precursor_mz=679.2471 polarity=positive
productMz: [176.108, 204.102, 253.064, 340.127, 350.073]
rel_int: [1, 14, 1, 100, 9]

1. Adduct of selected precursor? [2M+H]+
2. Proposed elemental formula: C16H16F3N3O2
3. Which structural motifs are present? amide, alcohol, benzene ring, pyrazole, trifluoromethyl
4. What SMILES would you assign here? N1(C(=O)c2ccc(Cn3ccc(C(F)(F)F)n3)cc2)CC(CO)C1
5. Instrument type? Bruker timsTOF Pro 2
6. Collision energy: 40 eV
7. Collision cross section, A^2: 231.3
